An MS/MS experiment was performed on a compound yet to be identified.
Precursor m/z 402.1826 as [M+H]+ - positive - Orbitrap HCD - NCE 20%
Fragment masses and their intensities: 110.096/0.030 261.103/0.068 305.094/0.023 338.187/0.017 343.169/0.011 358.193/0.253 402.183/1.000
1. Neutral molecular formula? C21H24FN3O4
2. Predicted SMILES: COc1c(N2CC3CCCNC3C2)c(F)cc2c(=O)c(C(=O)O)cn(C3CC3)c12
3. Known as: Moxifloxacin
